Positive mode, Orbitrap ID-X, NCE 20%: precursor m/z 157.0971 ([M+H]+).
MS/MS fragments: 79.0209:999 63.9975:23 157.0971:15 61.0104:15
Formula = C7H12N2O2
